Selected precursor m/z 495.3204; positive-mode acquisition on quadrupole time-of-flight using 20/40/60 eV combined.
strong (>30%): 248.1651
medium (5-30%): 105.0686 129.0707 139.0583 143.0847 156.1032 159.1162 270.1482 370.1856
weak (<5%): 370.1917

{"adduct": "[2M+H]+", "neutral_mass": "247.1572", "formula": "C15H21NO2", "rdbe": "6", "smiles": "CC(=O)NCC1(c2ccccc2C)CCOCC1"}
